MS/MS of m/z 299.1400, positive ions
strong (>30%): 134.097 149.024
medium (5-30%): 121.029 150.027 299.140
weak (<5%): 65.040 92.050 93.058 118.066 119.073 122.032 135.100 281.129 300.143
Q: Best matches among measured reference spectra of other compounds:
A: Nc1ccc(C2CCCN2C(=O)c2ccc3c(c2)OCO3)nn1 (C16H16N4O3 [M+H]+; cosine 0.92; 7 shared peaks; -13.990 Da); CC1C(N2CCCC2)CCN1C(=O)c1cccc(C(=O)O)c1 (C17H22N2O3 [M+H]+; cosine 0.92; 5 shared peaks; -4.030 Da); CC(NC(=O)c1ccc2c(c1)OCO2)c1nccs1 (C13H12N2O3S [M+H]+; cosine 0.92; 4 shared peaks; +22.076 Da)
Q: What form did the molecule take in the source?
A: [M+H]+
Q: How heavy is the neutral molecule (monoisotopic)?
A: 298.1317
Q: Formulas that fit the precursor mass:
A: C16H23ClO3 (-2.8 ppm), C17H18N2O3 (+3.3 ppm), C13H24ClFO4 (-6.7 ppm), C14H22N2O3S (-8.0 ppm), C14H19F5O (-9.7 ppm); 32 CHNOPSFCl formulas within 10 ppm
Q: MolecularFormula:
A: C17H18N2O3
Q: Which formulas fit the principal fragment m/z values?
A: 281.129 C17H17N2O2+; 149.024 C8H5O3+; 134.097 C9H12N+; 121.029 C7H5O2+; 118.066 C8H8N+; 93.058 C6H7N+
Q: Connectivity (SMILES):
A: CC(C)C(NC(=O)c1ccc2c(c1)OCO2)c1ccccn1
Q: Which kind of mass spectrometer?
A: Bruker timsTOF Pro 2
Q: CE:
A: 20/40/60 eV combined
